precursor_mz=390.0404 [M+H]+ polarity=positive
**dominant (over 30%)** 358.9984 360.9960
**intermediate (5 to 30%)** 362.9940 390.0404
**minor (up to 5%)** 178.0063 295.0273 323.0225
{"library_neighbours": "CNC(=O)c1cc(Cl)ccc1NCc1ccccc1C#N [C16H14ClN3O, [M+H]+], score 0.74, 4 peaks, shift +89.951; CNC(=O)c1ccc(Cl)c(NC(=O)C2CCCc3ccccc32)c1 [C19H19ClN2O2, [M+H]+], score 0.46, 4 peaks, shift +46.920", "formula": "C18H13Cl2N3O3", "neutral_losses": "CH5N (methylamine) to 358.9984", "smiles": "o1nc(-c2cccc(Cl)c2)cc1C(=O)Nc1cc(C(=O)NC)ccc1Cl", "name": "N-[2-chloro-5-(methylcarbamoyl)phenyl]-3-(3-chlorophenyl)-1,2-oxazole-5-carboxamide", "instrument": "Bruker timsTOF Pro 2", "collision_energy": "20 eV", "ccs": "202.0"}
